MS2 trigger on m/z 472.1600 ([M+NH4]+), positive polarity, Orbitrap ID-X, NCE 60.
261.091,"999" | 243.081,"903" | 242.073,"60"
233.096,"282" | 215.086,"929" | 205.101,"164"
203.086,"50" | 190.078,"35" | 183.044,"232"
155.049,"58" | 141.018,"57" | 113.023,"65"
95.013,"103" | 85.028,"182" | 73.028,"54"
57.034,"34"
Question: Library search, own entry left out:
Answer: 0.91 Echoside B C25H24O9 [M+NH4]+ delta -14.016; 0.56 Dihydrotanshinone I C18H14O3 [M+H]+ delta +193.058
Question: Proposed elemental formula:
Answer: C24H22O9
Question: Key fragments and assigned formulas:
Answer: 261.091 C18H13O2+, 243.081 C18H11O+, 215.086 C17H11+
Question: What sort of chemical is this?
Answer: Benzene and substituted derivatives / Terphenyls
Question: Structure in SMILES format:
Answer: c1(-c2ccccc2)c(O)cc(-c2ccccc2)c(OC2OC(C(=O)O)C(O)C(O)C2O)c1O
Question: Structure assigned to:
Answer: Echoside C
